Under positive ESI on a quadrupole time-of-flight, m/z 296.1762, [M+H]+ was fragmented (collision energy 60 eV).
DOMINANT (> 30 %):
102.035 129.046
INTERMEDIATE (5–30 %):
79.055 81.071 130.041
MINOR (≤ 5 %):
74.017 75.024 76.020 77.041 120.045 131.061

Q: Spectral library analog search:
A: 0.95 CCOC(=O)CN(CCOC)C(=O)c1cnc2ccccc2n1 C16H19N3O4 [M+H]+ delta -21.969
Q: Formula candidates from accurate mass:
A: C18H21N3O (+1.6 ppm), C15H22FN3O2 (-2.3 ppm), C13H27FNO3P (-7.9 ppm); 16 CHNOPSFCl formulas within 10 ppm
Q: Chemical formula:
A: C18H21N3O
Q: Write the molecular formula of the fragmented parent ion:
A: C18H22N3O+
Q: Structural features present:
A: amide; benzene ring; piperidine
Q: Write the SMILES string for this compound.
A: O=C(c1cnc2ccccc2n1)N1CCCC2CCCCC21
Q: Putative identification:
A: 2-(decahydroquinoline-1-carbonyl)quinoxaline
